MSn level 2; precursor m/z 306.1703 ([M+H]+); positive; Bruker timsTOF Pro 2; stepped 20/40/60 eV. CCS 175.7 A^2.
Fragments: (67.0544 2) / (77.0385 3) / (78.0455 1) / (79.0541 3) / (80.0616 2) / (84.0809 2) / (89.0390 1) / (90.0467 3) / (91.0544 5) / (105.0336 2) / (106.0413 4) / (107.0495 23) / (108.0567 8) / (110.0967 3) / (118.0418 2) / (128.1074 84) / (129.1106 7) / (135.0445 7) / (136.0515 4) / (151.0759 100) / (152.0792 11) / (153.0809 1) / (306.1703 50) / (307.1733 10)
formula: C17H23NO4
smiles: COc1ccc(CC(=O)N2CCOC3CCCC32)cc1OC
name: 2-(3,4-dimethoxyphenyl)-1-{octahydrocyclopenta[b][1,4]oxazin-4-yl}ethan-1-one
